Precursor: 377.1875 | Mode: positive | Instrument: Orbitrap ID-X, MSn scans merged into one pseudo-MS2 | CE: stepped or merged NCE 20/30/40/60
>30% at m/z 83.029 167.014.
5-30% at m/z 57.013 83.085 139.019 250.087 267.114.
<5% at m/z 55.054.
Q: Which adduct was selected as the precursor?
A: [M+H]+
Q: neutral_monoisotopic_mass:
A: 376.1798
Q: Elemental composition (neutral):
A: C20H25FN2O4
Q: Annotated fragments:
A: 267.114 C13H16FN2O3+, 250.087 C13H13FNO3+, 167.014 C8H4FO3+, 139.019 C7H4FO2+, 83.085 C6H11+
Q: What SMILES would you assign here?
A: O=C(O)c1ccc(C(=O)N2CCC(NC(=O)C3CCCCC3)CC2)c(F)c1
